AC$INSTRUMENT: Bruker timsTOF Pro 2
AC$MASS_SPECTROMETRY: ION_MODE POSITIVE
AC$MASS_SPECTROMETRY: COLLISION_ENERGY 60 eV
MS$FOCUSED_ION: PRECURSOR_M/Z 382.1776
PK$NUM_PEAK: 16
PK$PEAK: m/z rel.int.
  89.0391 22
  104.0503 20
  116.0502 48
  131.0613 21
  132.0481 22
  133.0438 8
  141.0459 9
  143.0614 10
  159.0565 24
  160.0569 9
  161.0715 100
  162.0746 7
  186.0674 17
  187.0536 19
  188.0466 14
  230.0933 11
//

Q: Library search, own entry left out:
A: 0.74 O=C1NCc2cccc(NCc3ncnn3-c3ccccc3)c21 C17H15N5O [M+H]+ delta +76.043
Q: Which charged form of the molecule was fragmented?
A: [M+H]+
Q: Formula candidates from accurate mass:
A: C14H23N9O2S (+2.1 ppm), C19H20FN7O (-2.7 ppm), C21H23N3O4 (+3.8 ppm); 80 CHNOPSFCl formulas within 10 ppm
Q: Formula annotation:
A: C21H23N3O4
Q: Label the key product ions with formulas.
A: 161.0715 C9H9N2O+; 159.0565 C9H7N2O+; 116.0502 C8H6N+
Q: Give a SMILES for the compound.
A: CC(C)c1noc2nc(C3CC3)cc(C(=O)N3CCOCC3c3ccco3)c12
